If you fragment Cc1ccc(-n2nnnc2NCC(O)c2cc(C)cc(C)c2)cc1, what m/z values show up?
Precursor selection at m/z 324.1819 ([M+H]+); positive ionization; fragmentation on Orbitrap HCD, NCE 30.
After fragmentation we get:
mz=106.0652 RelativeIntensity=59
mz=118.0652 RelativeIntensity=54 label=C8H8N+
mz=119.0856 RelativeIntensity=738 label=C9H11+
mz=131.0730 RelativeIntensity=117 label=C9H9N+
mz=131.0855 RelativeIntensity=67 label=C10H11+
mz=133.0640 RelativeIntensity=117
mz=133.0761 RelativeIntensity=874
mz=146.0965 RelativeIntensity=92 label=C10H12N+
mz=148.0871 RelativeIntensity=48
mz=148.1121 RelativeIntensity=195 label=C10H14N+
mz=176.0932 RelativeIntensity=1000 label=C8H10N5+
mz=278.1656 RelativeIntensity=147
